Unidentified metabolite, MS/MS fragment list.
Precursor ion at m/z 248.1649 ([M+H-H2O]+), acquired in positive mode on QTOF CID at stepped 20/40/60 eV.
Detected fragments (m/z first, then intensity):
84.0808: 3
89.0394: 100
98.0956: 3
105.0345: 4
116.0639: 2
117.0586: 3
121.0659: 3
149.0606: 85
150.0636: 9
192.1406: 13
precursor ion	C15H22NO2+
formula	C15H23NO3
rdbe	5
groups	amide, alcohol, methoxy, benzene ring
smiles	CC(C)(O)CN(CC)C(=O)c1ccc(COC)cc1
